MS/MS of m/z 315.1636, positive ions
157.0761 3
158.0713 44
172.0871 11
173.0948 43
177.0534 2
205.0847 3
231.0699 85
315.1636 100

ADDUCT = [M+H]+
FORMULA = C17H22N4S
SMILES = CCCCCCSc1nnc2c(n1)[nH]c1ccc(CC)cc12
INSTRUMENT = Orbitrap ID-X
COLLISION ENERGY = stepped or merged NCE 20/45/60
